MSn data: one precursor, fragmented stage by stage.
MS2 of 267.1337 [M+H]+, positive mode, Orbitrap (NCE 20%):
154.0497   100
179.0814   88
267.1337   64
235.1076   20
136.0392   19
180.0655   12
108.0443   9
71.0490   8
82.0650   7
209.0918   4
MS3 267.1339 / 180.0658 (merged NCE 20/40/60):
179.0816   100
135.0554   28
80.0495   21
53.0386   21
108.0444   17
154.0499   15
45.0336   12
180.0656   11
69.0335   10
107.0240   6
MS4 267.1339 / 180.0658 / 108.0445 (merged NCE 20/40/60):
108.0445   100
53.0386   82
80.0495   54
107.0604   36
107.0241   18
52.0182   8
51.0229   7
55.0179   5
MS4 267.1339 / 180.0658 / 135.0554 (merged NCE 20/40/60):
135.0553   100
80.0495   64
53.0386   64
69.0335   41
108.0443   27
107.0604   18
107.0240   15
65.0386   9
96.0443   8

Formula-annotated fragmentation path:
C13H19N2O4+, minus C4H9NO gives C9H10NO3+, minus C3H4O2 gives C6H6NO+
Q: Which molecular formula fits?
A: C13H18N2O4
Q: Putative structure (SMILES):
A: COCC1CN(C(=O)c2ncoc2C2CC2)CCO1
